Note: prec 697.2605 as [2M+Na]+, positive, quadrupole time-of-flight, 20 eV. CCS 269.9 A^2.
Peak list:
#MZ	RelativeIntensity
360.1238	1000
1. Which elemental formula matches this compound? C17H23NO4S
2. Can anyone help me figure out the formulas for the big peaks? 360.1238 C17H23NNaO4S+
